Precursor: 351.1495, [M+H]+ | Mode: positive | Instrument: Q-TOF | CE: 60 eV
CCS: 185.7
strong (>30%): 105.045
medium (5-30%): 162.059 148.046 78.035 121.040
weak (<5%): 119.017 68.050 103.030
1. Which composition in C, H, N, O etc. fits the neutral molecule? C16H22N4O3S
2. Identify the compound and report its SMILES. CCCCN(Cc1nc(-c2cccnc2)no1)C1CCS(=O)(=O)C1
